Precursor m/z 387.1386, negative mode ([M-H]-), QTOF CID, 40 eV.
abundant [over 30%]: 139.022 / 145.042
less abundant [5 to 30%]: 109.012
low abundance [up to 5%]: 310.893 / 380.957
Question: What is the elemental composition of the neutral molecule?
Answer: C20H24N2O4S
Question: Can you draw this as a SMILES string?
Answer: CCC(NC(=O)c1cc2c(s1)CCOC2)c1ccccc1OCC(=O)NC
Question: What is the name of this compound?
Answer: N-(1-{2-[(methylcarbamoyl)methoxy]phenyl}propyl)-4H,6H,7H-thieno[3,2-c]pyran-2-carboxamide
